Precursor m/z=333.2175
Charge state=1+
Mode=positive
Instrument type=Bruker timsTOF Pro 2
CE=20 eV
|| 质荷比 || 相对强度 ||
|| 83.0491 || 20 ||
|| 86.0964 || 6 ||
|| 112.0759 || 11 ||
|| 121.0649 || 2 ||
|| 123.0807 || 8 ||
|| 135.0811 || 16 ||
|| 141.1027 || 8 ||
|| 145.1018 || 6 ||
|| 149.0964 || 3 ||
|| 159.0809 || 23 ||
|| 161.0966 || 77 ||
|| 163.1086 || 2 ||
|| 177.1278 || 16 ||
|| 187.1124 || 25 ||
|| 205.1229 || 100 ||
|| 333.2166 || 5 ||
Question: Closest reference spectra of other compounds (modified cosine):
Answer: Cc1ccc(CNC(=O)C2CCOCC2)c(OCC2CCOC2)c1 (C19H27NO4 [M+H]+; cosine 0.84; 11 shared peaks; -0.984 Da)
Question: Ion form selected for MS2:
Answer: [M+H]+
Question: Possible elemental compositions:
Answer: C19H28N2O3 (+0.7 ppm), C16H29FN2O4 (-2.7 ppm), C14H29ClN6O (+3.3 ppm), C17H33O4P (-4.3 ppm), C19H28F4 (-7.5 ppm); 17 CHNOPSFCl formulas within 10 ppm
Question: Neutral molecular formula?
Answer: C19H28N2O3
Question: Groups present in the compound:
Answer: urea; benzene ring
Question: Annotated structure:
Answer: Cc1ccc(CNC(=O)N(C)C2CCC2)c(OCC2CCCO2)c1
